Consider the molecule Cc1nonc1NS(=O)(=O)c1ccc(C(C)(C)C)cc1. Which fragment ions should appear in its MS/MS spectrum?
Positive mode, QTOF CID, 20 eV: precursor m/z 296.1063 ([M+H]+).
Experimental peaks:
296.1070: 0.295 <C13H18N3O3S+>
278.0964: 0.032 <C13H16N3O2S+>
240.0444: 0.049 <C9H10N3O3S+>
239.0857: 0.221
197.0638: 1.000 <C10H13O2S+>
161.1080: 0.153
151.1129: 0.022
133.1020: 0.220 <C10H13+>
